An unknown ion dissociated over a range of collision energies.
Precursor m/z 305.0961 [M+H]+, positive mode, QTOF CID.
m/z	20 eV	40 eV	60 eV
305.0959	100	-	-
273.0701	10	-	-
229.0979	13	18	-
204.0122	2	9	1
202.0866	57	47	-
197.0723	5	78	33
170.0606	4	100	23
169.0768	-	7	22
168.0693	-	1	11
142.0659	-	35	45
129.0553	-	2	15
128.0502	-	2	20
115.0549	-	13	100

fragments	229.0979 C13H13N2O2+; 197.0723 C12H9N2O+; 170.0606 C11H8NO+; 169.0768 C11H9N2+; 142.0659 C10H8N+; 128.0502 C9H6N+
formula	C15H16N2O3S
smiles	COC(=O)c1cnc2ccccc2c1N1CCS(=O)CC1
